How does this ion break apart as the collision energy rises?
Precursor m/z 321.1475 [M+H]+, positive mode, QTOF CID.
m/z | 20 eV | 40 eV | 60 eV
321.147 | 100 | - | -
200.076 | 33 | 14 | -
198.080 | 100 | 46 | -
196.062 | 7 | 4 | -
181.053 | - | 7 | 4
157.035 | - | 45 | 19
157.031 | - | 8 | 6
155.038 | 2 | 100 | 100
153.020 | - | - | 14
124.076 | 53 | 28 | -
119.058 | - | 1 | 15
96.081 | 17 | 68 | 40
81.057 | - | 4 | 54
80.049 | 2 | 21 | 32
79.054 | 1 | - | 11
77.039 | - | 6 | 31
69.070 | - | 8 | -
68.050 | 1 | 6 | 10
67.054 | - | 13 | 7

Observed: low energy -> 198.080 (C9H13ClN3+) base peak; high energy -> 155.038 (C7H8ClN2+) base peak.
formula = C16H21ClN4O
smiles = O=C(C1CC2CNCC21)N1CCN(c2ncccc2Cl)CC1
